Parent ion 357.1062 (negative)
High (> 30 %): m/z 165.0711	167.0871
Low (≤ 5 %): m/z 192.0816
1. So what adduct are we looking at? [M-H]-
2. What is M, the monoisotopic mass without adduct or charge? 358.1129
3. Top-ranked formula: C19H16F2N2O3
4. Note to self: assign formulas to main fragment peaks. 192.0816 C14H10N-; 167.0871 C13H11-; 165.0711 C13H9-
5. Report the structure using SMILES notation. Cc1onc(OC(F)F)c1NC(=O)C(c1ccccc1)c1ccccc1
6. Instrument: Bruker timsTOF Pro 2
7. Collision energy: 60 eV
8. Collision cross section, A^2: 180.8
